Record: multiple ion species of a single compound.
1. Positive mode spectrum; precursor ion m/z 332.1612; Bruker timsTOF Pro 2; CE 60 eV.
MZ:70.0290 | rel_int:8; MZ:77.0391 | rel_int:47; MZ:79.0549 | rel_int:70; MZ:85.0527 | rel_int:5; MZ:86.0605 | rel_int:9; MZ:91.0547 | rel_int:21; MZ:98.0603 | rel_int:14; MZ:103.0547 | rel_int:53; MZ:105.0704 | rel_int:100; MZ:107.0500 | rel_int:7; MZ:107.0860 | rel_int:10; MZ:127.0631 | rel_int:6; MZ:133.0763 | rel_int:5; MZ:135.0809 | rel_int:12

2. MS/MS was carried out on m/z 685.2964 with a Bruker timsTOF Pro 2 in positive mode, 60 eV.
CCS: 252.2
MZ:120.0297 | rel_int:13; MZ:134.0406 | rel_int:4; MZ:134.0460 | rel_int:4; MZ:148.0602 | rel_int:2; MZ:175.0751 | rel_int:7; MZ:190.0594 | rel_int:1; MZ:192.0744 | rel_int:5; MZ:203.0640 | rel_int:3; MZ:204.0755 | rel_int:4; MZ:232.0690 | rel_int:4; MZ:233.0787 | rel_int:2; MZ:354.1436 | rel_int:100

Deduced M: 331.1539 from 332.1612 as [M+H]+, 331.1536 from 685.2964 as [2M+Na]+.
Q: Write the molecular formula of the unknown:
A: C17H21N3O4
Q: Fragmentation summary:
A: from the [M+H]+ precursor, 105.0704 C8H9+; 103.0547 C8H7+; 91.0547 C7H7+; 79.0549 C6H7+; 77.0391 C6H5+
Q: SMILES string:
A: CCc1ccc(OCC(=O)N2CCOCC2c2nnc(C)o2)cc1
